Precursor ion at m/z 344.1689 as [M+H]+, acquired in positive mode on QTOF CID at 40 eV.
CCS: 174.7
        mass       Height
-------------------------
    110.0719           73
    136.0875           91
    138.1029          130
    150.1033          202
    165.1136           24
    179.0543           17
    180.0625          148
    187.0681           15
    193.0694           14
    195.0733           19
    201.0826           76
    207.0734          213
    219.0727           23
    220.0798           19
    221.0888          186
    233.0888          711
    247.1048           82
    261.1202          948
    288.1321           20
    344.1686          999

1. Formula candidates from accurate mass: C11H26ClN5O5 (-1.8 ppm), C18H19F2N5 (+2.2 ppm), C16H29Cl2F2N (-8.4 ppm); 44 CHNOPSFCl formulas within 10 ppm
2. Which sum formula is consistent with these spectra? C18H19F2N5
3. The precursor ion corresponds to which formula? C18H20F2N5+
4. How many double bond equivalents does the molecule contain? 11
5. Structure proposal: Cc1cc(N2CCCC(c3nncn3C)C2)c2ccc(F)c(F)c2n1
